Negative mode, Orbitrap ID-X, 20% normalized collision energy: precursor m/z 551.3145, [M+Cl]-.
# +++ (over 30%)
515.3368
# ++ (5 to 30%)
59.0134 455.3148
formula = C31H48O6
precursor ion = C31H48ClO6-
fragments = 515.3368 C31H47O6-, 59.0134 C2H3O2-
groups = carboxylic acid, ester, alcohol, steroid-type tetracycle, prenyl
name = fusidic acid
smiles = CC(=O)OC1CC2(C)C(CC(O)C3C4(C)CCC(O)C(C)C4CCC32C)C1=C(CCC=C(C)C)C(=O)O
reported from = Escherichia coli
